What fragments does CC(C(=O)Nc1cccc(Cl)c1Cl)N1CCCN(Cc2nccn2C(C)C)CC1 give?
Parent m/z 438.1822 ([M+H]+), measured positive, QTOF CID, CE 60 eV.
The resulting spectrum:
#Peak m/z	Int.	assignment
70.0652	137	C4H8N+
81.0450	999	C4H5N2+
82.0655	112	C5H8N+
84.0809	101	C5H10N+
96.0814	108	C6H10N+
112.1002	572	C6H12N2+
123.0922	272	C7H11N2+
188.0037	91	C8H8Cl2N+
